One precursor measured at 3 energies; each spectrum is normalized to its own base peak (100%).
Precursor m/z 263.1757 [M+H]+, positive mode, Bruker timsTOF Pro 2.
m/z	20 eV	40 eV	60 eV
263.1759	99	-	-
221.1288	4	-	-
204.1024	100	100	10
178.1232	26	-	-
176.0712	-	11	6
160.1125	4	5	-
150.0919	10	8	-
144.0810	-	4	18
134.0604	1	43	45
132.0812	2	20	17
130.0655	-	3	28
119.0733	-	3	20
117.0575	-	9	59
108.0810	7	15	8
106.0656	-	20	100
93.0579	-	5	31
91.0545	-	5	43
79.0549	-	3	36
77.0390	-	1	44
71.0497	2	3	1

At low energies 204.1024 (C12H14NO2+) dominates the spectrum; 106.0656 (C7H8N+) does so at high energies.
1. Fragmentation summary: 204.1024 C12H14NO2+; 178.1232 C11H16NO+; 176.0712 C10H10NO2+; 144.0810 C10H10N+; 134.0604 C8H8NO+; 132.0812 C9H10N+; 130.0655 C9H8N+; 119.0733 C8H9N+
2. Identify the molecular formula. C15H22N2O2
3. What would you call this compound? 2-methyl-4-[(oxolan-3-yl)amino]-N-(propan-2-yl)benzamide
4. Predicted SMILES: Cc1cc(NC2CCOC2)ccc1C(=O)NC(C)C
